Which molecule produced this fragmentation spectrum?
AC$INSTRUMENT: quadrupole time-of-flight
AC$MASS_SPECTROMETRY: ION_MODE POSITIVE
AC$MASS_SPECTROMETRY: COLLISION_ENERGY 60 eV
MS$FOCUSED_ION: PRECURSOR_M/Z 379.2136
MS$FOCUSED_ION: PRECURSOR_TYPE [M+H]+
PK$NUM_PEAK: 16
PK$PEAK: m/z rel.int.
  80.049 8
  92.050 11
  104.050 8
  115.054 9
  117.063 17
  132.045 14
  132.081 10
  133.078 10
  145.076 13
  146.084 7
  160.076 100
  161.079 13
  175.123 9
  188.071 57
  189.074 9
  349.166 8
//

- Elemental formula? C22H26N4O2
- Annotation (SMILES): O=C(NCc1ccnc(N2CCCCC2)c1)c1cccc(N2CCCC2=O)c1
